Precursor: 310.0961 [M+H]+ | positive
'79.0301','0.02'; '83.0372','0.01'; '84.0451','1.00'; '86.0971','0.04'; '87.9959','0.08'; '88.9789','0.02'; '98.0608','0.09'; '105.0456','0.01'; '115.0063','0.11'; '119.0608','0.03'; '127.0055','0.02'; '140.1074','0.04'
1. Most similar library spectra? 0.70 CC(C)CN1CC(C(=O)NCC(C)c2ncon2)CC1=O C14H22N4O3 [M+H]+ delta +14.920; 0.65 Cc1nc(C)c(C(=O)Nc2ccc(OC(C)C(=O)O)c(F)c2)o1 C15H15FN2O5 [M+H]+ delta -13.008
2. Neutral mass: 309.0880
3. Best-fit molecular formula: C14H16ClN3O3
4. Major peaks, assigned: 140.1074 C8H14NO+; 98.0608 C5H8NO+; 86.0971 C5H12N+; 84.0451 C4H6NO+
5. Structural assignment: c1cc(Cl)oc1-c1noc(C2CC(=O)N(CC(C)C)C2)n1
6. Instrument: Bruker timsTOF Pro 2
7. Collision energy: 60 eV
8. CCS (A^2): 175.5
